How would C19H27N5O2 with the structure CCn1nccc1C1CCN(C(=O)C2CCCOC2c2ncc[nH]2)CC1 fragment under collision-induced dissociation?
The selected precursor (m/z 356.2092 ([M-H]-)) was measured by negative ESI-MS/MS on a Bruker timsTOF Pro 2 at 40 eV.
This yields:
+++, over 30%: 147.0559 | ++, 5 to 30%: 119.0610 131.0608 159.0564 177.0666 178.0711 218.1301 246.1625 338.1996 356.2107 | +, up to 5%: 150.1029 160.0647
